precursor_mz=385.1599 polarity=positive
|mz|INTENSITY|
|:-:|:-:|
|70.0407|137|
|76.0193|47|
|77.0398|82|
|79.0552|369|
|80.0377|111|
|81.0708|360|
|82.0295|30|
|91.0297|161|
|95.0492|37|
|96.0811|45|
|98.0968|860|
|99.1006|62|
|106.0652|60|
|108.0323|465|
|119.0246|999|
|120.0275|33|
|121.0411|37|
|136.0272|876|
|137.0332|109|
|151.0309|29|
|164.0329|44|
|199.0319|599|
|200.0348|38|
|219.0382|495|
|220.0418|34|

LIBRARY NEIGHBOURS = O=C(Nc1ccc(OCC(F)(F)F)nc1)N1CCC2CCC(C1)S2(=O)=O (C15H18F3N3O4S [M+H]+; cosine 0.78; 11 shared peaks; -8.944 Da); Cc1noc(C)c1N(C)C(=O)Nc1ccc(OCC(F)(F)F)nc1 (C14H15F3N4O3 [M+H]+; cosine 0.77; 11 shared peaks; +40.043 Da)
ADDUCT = [M+H]+
CANDIDATE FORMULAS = C16H19F3N6O2 (+1.2 ppm), C15H26F6O2S (-8.2 ppm), C17H25ClN4O4 (-9.9 ppm); 111 CHNOPSFCl formulas within 10 ppm
FORMULA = C16H19F3N6O2
SMILES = O=C(Nc1ccc(OCC(F)(F)F)nc1)N1CCC(Cn2cncn2)CC1
INSTRUMENT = Bruker timsTOF Pro 2
COLLISION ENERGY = 60 eV
CCS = 185.6
